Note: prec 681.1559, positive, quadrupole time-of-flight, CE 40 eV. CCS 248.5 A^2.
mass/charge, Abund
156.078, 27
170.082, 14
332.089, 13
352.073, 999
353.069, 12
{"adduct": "[2M+Na]+", "formula": "C15H17ClFNO4", "smiles": "CC(Oc1ccc(F)cc1Cl)C(=O)N1CCC(C(=O)O)CC1"}
